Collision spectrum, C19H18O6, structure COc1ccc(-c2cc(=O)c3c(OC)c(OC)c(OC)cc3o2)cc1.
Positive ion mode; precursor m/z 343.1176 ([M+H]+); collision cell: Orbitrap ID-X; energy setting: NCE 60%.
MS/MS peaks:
Mz 133.0650 Int 487; Mz 153.0184 Int 987; Mz 281.0813 Int 511; Mz 285.0762 Int 999; Mz 299.0919 Int 411; Mz 309.0760 Int 349; Mz 311.0553 Int 339; Mz 313.0708 Int 647
